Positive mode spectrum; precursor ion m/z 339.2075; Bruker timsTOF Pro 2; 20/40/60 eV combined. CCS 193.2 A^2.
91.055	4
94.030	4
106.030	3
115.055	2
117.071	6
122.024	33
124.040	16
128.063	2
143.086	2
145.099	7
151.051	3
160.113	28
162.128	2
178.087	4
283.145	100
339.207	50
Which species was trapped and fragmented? [M+H]+. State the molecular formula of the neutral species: C21H26N2O2. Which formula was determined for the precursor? C21H27N2O2+. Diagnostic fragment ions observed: 91.055 = benzyl/tropylium. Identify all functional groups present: amide; benzene ring; pyridine; pyrrolidine. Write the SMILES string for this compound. CC(C)COc1ccc(C(=O)N2CCC(c3ccccc3)C2C)cn1.
